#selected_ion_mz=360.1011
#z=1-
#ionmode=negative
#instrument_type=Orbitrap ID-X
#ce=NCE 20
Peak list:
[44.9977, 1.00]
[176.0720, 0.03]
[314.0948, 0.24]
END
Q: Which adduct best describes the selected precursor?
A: [M+HCOO]-
Q: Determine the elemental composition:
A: C18H18ClNO2
Q: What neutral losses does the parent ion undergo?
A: CH2O2 (formic acid from the adduct) to 314.0948
Q: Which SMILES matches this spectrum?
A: Clc1cccc(CCNC(=O)C2COc3ccccc3C2)c1
